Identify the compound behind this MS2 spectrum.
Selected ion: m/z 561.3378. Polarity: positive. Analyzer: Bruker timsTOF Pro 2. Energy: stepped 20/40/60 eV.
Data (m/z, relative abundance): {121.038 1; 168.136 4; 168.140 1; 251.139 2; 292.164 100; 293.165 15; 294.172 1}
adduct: [2M+Na]+
neutral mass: 269.1739
precursor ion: C26H46N6NaO6+
fragments: 292.164 C13H23N3NaO3+; 168.136 C8H19NNaO+
formula: C13H23N3O3
rdbe: 4
groups: alcohol, urea
smiles: CCCC(O)(CCC)CNC(=O)Nc1cc(C)no1
